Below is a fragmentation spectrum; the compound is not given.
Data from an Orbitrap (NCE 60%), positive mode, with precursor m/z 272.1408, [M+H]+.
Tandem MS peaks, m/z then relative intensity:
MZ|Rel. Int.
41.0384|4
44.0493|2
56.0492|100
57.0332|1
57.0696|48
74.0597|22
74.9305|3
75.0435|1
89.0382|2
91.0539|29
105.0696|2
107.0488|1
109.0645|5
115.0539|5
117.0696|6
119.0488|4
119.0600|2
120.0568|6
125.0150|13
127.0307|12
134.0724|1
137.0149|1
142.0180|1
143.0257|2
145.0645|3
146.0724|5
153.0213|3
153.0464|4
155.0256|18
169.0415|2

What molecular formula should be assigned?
C14H22ClNO2
Identified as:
Bupranolol
Which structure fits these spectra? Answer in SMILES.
c1cc(C)cc(OCC(O)CNC(C)(C)C)c1Cl
